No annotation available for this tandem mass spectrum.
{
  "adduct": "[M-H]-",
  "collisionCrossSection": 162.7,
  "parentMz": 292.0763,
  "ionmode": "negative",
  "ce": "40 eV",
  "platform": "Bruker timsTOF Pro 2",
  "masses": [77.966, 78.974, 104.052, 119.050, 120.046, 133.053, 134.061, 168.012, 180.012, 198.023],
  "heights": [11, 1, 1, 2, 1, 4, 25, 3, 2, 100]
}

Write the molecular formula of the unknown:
C13H15N3O3S
Functional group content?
sulfonamide; benzene ring; pyrazole
Proposed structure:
CC(NS(=O)(=O)c1cccc2c1OCC2)c1cc[nH]n1
